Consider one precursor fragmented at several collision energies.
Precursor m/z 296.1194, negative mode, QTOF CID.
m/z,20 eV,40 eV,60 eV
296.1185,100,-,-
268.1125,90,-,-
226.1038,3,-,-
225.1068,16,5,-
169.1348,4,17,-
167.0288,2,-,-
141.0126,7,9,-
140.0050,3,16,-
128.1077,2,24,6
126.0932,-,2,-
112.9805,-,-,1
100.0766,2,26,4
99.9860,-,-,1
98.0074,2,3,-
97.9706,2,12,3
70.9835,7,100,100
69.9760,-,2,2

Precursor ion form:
[M-H]-
Formula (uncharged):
C12H19N5O2S
Compound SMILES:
CC(C)(C)C(=O)N1CCN(C(=O)Nc2cnns2)CC1
